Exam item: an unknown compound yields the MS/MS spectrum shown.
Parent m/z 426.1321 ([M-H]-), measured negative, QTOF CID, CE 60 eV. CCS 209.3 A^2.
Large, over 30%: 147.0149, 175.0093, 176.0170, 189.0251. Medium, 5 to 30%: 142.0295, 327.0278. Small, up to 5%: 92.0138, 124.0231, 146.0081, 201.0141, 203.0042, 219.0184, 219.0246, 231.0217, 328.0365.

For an [M-H]- ion, the uncharged species has mass 426.1321 + 1.0073 = 427.1394 Da.
formula_candidates=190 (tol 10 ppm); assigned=C22H25N3O2S2; error=+1.3 ppm; rdbe=12
Fragment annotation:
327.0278 C16H11N2O2S2-, loss of C6H13N
231.0217 C11H7N2O2S-, loss of C11H17NS
189.0251 C10H7NOS-, loss of C12H17N2OS
176.0170 C9H6NOS-, loss of C13H18N2OS
175.0093 C9H5NOS-, loss of C13H19N2OS
147.0149 C8H5NS-, loss of C14H19N2O2S
Possible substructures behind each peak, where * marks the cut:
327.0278 *C(CNC(=O)c1ccc(-c2cccs2)[nH]c1=O)c1cccs1
231.0217 *CNC(=O)c1ccc(-c2cccs2)[nH]c1=O
176.0170 *c1ccc(-c2cccs2)[nH]c1=O
175.0093 *c1ccc(-c2cccs2)[nH]c1=O
The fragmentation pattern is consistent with CC1CCN(C(CNC(=O)c2ccc(-c3cccs3)[nH]c2=O)c2cccs2)CC1, formula C22H25N3O2S2.
